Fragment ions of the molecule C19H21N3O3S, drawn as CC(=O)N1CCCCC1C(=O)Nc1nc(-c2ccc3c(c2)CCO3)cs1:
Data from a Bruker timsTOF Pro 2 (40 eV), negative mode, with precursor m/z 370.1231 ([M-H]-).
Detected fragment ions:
+++, above 30% of base peak:
328.1136 [C17H18N3O2S-]
++, 5-30%:
152.0816; 183.0599 [C8H11N2OS-]; 217.0443 [C11H9N2OS-]; 294.1258
+, below 5%:
202.0334 [C11H8NOS-]; 216.0365 [C11H8N2OS-]
Collision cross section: 199.9
